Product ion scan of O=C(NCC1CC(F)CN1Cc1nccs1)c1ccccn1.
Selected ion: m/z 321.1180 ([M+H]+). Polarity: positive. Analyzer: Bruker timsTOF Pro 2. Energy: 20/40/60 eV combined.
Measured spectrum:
321.119 999
236.120 617
216.114 262
94.066 215
78.035 189
207.093 186
199.071 135
114.072 133
106.030 119
173.072 108
135.056 99
98.007 85
102.072 66
301.113 60
187.088 52
80.051 30
Ion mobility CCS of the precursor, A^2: 169.2
